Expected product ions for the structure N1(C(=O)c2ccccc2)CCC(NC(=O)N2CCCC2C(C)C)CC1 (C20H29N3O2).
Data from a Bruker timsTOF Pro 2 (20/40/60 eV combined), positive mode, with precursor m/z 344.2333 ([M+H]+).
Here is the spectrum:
{"moz": [140.1079, 231.1135, 105.0345, 344.2340, 114.1286, 187.1234, 84.0818, 98.0974],
 "rel": [100, 36, 28, 27, 27, 17, 14, 11],
 "annotation": ["C8H14NO+", "C13H15N2O2+", "C7H5O+", "C20H30N3O2+", "C7H16N+", "C12H15N2+", "C5H10N+", "C6H12N+"]}
CCS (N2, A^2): 183.9
